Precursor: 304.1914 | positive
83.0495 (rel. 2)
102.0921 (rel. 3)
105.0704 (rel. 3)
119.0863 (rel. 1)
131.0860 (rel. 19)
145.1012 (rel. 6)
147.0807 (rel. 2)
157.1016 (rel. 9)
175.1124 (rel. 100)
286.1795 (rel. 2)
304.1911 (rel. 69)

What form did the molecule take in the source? [M+H]+
Neutral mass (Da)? 303.1834
Give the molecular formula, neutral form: C18H25NO3
SMILES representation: Cc1ccccc1C1(C(=O)N2CCOC(C)C2)CCOCC1
Which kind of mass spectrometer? Bruker timsTOF Pro 2
Collision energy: 20 eV
CCS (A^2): 163.8
